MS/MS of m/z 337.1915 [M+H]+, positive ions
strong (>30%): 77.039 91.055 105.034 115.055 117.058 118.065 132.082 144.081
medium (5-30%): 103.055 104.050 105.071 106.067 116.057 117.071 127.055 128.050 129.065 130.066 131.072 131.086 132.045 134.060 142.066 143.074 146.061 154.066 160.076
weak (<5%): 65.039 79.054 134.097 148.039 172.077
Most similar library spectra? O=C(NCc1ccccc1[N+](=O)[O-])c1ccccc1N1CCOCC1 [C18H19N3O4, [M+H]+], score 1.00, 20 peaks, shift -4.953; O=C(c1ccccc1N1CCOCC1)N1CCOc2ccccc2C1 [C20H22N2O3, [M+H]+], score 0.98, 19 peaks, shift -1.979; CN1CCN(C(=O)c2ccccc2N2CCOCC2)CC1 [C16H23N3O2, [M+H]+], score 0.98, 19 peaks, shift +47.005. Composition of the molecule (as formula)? C21H24N2O2. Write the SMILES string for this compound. O=C(NCC1CC1c1ccccc1)c1ccccc1N1CCOCC1. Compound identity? 2-(morpholin-4-yl)-N-[(2-phenylcyclopropyl)methyl]benzamide. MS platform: Bruker timsTOF Pro 2. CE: 60 eV. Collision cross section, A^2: 182.4.
